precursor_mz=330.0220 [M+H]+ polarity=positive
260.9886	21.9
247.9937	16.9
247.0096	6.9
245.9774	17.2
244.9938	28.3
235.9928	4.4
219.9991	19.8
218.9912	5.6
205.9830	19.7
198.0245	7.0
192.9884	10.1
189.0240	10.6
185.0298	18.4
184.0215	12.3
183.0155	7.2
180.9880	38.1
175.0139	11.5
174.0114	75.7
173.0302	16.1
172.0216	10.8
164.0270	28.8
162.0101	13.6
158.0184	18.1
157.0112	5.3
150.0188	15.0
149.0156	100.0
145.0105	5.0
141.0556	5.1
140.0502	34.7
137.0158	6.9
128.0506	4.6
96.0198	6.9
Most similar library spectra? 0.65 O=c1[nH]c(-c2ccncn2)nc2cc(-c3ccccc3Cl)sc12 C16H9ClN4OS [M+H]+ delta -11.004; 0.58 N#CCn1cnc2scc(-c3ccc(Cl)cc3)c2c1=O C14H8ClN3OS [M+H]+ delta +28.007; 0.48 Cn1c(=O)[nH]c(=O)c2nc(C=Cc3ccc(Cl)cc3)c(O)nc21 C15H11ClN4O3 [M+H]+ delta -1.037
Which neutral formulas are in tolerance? C11H9ClFN5O2S (-0.7 ppm), C14H8ClN5OS (+2.8 ppm), C7H8F5NO8 (-6.9 ppm); 91 CHNOPSFCl formulas within 10 ppm
Molecular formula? C14H8ClN5OS
Precursor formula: C14H9ClN5OS+
Product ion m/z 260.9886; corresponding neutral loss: C2H3N3
From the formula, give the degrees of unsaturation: 13
Which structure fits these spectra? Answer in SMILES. O=c1[nH]c(-c2nnc[nH]2)nc2cc(-c3ccccc3Cl)sc12
Instrument: Bruker timsTOF Pro 2
CE: 60 eV
CCS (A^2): 257.1
